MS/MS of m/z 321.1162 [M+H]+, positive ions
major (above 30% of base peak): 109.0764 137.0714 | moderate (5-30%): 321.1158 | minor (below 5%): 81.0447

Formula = C15H14F2N4O2
Fragments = 137.0714 C7H9N2O+; 109.0764 C6H9N2+; 81.0447 C4H5N2+
Groups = amide; lactam; benzene ring; pyrazole; aryl fluoride
Smiles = n1(CC)ccc(CC(=O)N2CC(=O)Nc3cc(F)c(F)cc32)n1
Instrument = Bruker timsTOF Pro 2
Collision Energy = 20 eV
Ccs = 174.5
